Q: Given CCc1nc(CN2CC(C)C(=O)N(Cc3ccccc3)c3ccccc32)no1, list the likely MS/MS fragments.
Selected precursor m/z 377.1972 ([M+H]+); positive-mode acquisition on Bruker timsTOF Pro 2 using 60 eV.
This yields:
65.0391   2
91.0547   100 C7H7+
92.0497   2 C6H6N+
119.0611   8
131.0612   9
132.0682   7
133.0761   8
145.0769   4 C9H9N2+
158.0717   4 C9H8N3+
187.0876   2 C11H11N2O+
207.0922   5 C14H11N2+
208.0993   3 C14H12N2+
223.1233   7 C15H15N2+
229.1090   6 C12H13N4O+
Ion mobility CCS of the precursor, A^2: 182.5
